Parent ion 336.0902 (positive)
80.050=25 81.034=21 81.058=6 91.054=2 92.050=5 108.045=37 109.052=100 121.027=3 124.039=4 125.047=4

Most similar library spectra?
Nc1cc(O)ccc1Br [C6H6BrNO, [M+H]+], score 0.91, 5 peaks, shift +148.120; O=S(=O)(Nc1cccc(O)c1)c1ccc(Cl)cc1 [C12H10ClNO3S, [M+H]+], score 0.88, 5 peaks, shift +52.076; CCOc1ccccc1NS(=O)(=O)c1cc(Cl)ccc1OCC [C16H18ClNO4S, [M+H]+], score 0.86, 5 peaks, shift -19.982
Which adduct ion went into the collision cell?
[M+H]+
What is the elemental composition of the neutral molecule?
C16H17NO5S
Peak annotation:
109.052 C6H7NO+; 108.045 C6H6NO+; 80.050 C5H6N+
Any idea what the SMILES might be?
CCCOc1cccc(NS(=O)(=O)c2ccc(C(=O)O)cc2)c1
Instrument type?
Bruker timsTOF Pro 2
CE:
40 eV
Collision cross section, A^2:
180.8
